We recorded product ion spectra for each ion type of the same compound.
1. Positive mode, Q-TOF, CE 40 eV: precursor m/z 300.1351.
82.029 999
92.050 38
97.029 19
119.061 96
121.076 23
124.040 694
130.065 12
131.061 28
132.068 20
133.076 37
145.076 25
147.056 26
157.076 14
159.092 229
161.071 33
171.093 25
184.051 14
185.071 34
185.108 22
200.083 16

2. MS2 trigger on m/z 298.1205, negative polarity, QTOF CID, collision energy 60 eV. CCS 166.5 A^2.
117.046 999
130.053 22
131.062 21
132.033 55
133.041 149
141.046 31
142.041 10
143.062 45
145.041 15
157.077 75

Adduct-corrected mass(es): 299.1278 from 300.1351 as [M+H]+, 299.1278 from 298.1205 as [M-H]-.
formula: C16H17N3O3
fragments: from the [M-H]- precursor, 157.077 C10H9N2-; 143.062 C9H7N2-; 133.041 C7H5N2O-; 132.033 C7H4N2O-; 117.046 C7H5N2-
smiles: Cc1noc(C)c1C(=O)N1CC(C)C(=O)Nc2ccccc21
